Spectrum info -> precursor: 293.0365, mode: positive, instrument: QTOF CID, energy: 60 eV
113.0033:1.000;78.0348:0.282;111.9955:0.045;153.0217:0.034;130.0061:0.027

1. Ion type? [M+H]+
2. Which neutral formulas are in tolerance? C10H13ClN2O4S (+2.6 ppm), C13H10Cl2N4 (+3.3 ppm), C13H9ClF4O (+4.9 ppm); 70 CHNOPSFCl formulas within 10 ppm
3. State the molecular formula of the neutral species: C10H13ClN2O4S
4. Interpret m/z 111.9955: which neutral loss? C5H11NO4S
5. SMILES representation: CCCC(NS(=O)(=O)c1cncc(Cl)c1)C(=O)O
